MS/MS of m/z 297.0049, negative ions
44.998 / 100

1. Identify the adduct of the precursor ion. [M+HCOO]-
2. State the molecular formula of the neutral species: C9H7F3O3S
3. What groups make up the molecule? sulfone, aldehyde, benzene ring, trifluoromethyl
4. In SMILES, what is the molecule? CS(=O)(=O)c1ccc(C=O)c(C(F)(F)F)c1
5. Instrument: Orbitrap ID-X
6. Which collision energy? NCE 20
